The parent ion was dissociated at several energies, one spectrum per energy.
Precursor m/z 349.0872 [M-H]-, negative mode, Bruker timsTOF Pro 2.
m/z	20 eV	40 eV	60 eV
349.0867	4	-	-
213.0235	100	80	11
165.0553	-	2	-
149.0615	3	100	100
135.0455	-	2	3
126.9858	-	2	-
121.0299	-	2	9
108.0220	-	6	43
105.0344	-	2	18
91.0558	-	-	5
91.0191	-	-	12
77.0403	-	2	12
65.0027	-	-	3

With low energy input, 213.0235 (C9H9O4S-) is the prominent product ion; with high energy input, 149.0615 (C9H9O2-) is.
{"fragments": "213.0235 C9H9O4S-, 149.0615 C9H9O2-, 108.0220 C6H4O2-, 105.0344 C7H5O-, 91.0191 C6H3O-, 77.0403 C6H5-", "formula": "C16H18N2O5S", "name": "N-(5-cyclopropyl-3-methyl-1,2-oxazol-4-yl)-3,4-dihydro-2H-1,5-benzodioxepine-7-sulfonamide", "smiles": "Cc1noc(C2CC2)c1NS(=O)(=O)c1ccc2c(c1)OCCCO2"}
